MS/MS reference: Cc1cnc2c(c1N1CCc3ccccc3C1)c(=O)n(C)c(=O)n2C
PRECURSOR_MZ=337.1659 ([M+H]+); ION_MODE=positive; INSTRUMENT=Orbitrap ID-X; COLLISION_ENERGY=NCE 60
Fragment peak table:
- mass=280.1440, height=8
- mass=233.1031, height=100 C11H13N4O2+
- mass=231.0878, height=4 C11H11N4O2+
- mass=206.0921, height=52 C10H12N3O2+
- mass=176.0816, height=39 C9H10N3O+
- mass=165.0656, height=4
- mass=149.0705, height=88
- mass=132.0804, height=39 C9H10N+
- mass=122.0596, height=37
- mass=121.0756, height=8
- mass=117.0695, height=7 C9H9+
- mass=115.0538, height=9 C9H7+
- mass=110.0597, height=5
- mass=105.0695, height=16 C8H9+
- mass=94.0648, height=5
- mass=91.0538, height=4 C7H7+
